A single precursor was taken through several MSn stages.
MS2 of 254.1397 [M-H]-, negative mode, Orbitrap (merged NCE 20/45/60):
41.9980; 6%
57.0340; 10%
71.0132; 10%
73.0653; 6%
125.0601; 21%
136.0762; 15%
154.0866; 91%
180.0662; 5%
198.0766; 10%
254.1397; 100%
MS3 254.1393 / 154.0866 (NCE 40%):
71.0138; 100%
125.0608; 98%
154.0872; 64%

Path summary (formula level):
C13H20NO4-, minus C5H8O2 gives C8H12NO2-
Which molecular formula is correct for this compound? C13H21NO4. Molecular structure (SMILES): CC(C)(C)OC(=O)N1CC(C2CC(C(=O)O)C2)C1.
